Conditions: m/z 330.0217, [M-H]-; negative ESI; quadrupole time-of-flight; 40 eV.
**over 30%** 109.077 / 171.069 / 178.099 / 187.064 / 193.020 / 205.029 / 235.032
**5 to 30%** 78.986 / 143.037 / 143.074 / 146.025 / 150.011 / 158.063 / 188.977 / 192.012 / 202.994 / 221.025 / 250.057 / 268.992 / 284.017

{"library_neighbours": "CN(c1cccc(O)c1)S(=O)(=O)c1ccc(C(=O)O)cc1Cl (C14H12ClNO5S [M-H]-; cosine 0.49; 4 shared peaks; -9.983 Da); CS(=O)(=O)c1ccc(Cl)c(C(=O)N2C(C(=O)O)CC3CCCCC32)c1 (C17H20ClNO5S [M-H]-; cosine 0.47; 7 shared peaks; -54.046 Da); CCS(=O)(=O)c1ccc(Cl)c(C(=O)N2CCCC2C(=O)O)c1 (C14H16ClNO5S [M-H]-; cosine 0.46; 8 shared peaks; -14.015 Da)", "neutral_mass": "331.0281", "formula": "C13H14ClNO5S", "smiles": "CS(=O)(=O)c1ccc(Cl)c(C(=O)N(CC(=O)O)C2CC2)c1"}
